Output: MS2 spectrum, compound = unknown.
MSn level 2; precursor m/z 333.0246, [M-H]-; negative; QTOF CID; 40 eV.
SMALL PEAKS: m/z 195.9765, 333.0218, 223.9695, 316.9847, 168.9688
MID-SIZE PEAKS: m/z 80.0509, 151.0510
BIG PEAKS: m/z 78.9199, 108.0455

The [M-H]- assignment implies a neutral mass of 333.0246 + 1.0073 = 334.0319 Da.
Elemental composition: C15H15BrN2O2, +0.6 ppm, RDBE 9.
The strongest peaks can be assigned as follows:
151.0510 C7H7N2O2-, loss of C8H7Br
108.0455 C6H6NO-, loss of C9H8BrNO
80.0509 C5H6N-, loss of C10H8BrNO2
78.9199 Br-, loss of C15H14N2O2; bromide
Result: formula C15H15BrN2O2, SMILES Cc1ccc(Br)cc1CNC(=O)c1ccn(C)c(=O)c1
